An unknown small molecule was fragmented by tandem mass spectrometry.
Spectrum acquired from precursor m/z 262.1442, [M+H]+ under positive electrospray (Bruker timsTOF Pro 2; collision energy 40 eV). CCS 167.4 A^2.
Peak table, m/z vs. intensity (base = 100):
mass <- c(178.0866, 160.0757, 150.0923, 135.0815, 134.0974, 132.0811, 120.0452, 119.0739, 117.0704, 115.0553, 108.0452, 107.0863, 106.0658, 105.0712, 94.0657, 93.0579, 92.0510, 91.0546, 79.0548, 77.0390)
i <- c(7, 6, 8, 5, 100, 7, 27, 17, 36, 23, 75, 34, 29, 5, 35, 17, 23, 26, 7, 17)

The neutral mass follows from [M+H]+ as 262.1442 - 1.0073 = 261.1369 Da.
Formula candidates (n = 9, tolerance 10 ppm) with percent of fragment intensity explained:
C15H19NO3 +1.6 ppm, 100%
C13H21F2NS +2.5 ppm, 62%
C9H20N5O2P +5.6 ppm, 81%
C8H16FN7O2 +7.6 ppm, 95%
C13H16FN5 -7.9 ppm, 77%
Of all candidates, C15H19NO3 explains the product ions best (+1.6 ppm, RDBE 7).
Fragment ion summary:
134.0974 C9H12N+, loss of C6H8O3
120.0452 C7H6NO+, loss of C8H14O2
117.0704 C9H9+, loss of C6H11NO3
107.0863 C8H11+, loss of C7H9NO3
106.0658 C7H8N+, loss of C8H12O3
94.0657 C6H8N+, loss of C9H12O3
92.0510 C6H6N+, loss of C9H14O3
Substructures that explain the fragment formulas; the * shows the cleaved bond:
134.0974 *Nc1ccc(C(*)(C)C)cc1
120.0452 *C(=O)Nc1ccc(*)cc1
117.0704 *c1ccc(C(*)(C)C)cc1
94.0657 *Nc1ccc(*)cc1
The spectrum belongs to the C15H19NO3 compound C=CCCC(=O)Nc1ccc(C(C)(C)C(=O)O)cc1.
